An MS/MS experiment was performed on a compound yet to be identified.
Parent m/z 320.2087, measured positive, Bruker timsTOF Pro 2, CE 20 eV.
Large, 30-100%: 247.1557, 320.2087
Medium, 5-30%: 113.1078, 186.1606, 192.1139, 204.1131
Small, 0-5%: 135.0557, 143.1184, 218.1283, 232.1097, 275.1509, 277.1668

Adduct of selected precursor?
[M+H]+
Formula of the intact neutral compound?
C16H25N5O2
Groups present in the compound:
amide; tertiary amine; pyrazole
Tentative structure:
CCNC(=O)CN1CCCN(C(=O)c2n[nH]c3c2CCC3)CC1
